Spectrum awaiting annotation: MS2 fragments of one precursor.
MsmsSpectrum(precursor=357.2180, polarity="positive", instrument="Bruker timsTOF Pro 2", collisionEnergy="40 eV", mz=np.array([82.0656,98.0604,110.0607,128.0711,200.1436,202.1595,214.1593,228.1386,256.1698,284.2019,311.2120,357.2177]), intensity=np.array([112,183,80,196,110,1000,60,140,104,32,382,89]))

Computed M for [M+H]+: 357.2180 - 1.0073 = 356.2107
There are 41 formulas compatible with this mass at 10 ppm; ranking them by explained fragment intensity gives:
C21H28N2O3 +2.1 ppm, 100%
C14H25FN8O2 +6.4 ppm, 100%
C11H26F2N8O3 +3.2 ppm, 97%
Coverage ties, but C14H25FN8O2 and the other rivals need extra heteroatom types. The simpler C21H28N2O3 is right (+2.1 ppm; RDBE 9).
Working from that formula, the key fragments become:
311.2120 C20H27N2O+, loss of formic acid (or H2O + CO) (CH2O2)
228.1386 C15H18NO+, loss of C6H11NO2
202.1595 C14H20N+, loss of C7H9NO3
128.0711 C6H10NO2+, loss of C15H19NO
98.0604 C5H8NO+, loss of C16H21NO2
Record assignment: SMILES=O=C(O)C1CCC(C(=O)N2CCC3(CCc4ccccc4C3)CC2)CN1; formula=C21H28N2O3
